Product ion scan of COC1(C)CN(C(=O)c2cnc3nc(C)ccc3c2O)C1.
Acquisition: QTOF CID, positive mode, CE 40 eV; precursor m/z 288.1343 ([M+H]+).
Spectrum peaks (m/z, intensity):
104.050 (0.05)  131.061 (0.08)(C8H7N2+)  159.056 (0.25)(C9H7N2O+)  187.051 (1.00)(C10H7N2O2+)
